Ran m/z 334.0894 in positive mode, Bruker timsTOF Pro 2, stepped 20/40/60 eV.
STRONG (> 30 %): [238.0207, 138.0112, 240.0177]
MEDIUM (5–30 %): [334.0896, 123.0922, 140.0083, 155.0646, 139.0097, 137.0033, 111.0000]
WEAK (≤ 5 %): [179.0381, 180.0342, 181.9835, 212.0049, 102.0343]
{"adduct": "[M+H]+", "neutral_mass": "333.0815", "precursor_ion": "C15H17ClN5S+", "fragments": "238.0207 C10H9ClN3S+; 155.0646 C7H11N2S+; 123.0922 C7H11N2+", "formula": "C15H16ClN5S", "name": "3-(4-chlorophenyl)-5-{[2-(3,5-dimethyl-1H-pyrazol-1-yl)ethyl]sulfanyl}-4H-1,2,4-triazole", "smiles": "Cc1cc(C)n(CCSc2nnc(-c3ccc(Cl)cc3)[nH]2)n1"}
